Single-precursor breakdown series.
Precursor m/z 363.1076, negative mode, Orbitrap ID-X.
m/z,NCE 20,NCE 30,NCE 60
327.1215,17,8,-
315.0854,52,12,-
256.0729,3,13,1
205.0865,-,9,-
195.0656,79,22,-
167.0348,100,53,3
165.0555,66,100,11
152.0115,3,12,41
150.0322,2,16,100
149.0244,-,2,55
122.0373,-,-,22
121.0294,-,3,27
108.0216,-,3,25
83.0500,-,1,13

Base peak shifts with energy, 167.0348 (C8H7O4-) first, then 150.0322 (C8H6O3-) at the top of the ramp.
Anyone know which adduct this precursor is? [M-H]-
From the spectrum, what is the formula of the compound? C18H20O8
What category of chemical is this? Benzenoids > Benzene and substituted derivatives > Diphenylethers
Elucidated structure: c1(OC)cc(C(=O)O)ccc1Oc1ccc(C(O)C(O)CO)cc1OC
